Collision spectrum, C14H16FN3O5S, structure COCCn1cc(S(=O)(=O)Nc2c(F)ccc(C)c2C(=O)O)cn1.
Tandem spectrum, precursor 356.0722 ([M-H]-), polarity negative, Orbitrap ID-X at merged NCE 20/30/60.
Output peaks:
strong (>30%): 312.0821 93.0455
medium (5-30%): 125.0715 356.0717 123.0486 66.0345 206.0154
weak (<5%): 103.0424 142.0534 187.0104 167.0043 124.0564 266.0396 65.0142 109.0402
